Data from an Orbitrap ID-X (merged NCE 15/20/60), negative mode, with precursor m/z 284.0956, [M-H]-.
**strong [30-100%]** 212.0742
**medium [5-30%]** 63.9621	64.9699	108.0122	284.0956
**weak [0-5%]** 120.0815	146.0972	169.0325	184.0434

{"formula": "C13H19NO4S", "rdbe": "5", "groups": "carboxylic acid, sulfonamide, benzene ring", "smiles": "CCN(CCC(=O)O)S(=O)(=O)c1ccc(C)c(C)c1"}
